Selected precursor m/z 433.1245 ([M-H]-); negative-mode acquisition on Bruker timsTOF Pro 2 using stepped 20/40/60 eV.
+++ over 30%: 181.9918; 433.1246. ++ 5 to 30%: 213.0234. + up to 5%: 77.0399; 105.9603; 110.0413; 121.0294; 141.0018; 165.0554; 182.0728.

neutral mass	434.1312
formula	C21H23FN2O5S
fragments	181.9918 C7H4NO3S-
rdbe	11
smiles	CCOC(=O)c1ccccc1S(=O)(=O)N1CCC(C(=O)Nc2ccc(F)cc2)CC1
name	ethyl 2-({4-[(4-fluorophenyl)carbamoyl]piperidin-1-yl}sulfonyl)benzoate
